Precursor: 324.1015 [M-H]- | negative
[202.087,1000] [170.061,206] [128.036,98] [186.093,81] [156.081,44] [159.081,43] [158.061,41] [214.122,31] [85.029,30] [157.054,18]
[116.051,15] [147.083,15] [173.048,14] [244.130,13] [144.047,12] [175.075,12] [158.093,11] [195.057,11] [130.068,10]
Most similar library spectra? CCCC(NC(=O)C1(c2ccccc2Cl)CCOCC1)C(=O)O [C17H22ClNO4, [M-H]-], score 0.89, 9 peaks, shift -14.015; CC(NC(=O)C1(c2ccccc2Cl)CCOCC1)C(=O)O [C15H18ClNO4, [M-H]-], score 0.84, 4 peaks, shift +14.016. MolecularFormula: C16H20ClNO4. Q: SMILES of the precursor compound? CCC(NC(=O)C1(c2ccccc2Cl)CCOCC1)C(=O)O. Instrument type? Bruker timsTOF Pro 2. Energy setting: 40 eV. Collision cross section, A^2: 184.5.
